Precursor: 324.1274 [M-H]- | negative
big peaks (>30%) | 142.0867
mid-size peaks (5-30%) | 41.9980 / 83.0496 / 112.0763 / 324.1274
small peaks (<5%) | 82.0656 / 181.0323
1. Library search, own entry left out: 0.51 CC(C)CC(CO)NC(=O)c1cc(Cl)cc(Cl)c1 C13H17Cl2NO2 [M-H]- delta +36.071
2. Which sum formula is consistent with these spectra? C16H23NO4S
3. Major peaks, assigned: 181.0323 C9H9O2S-; 142.0867 C7H12NO2-; 112.0763 C6H10NO-; 83.0496 C5H7O-; 41.9980 CNO-
4. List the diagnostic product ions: 41.9980 = cyanate
5. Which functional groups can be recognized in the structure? amide; sulfone; benzene ring
6. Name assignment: N-[(3-methanesulfonyl-4-methylphenyl)methyl]-3-(propan-2-yl)oxetane-3-carboxamide
7. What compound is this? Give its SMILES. C1OCC1(C(=O)NCc1ccc(C)c(S(C)(=O)=O)c1)C(C)C
8. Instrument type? Orbitrap ID-X
9. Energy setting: NCE 30%
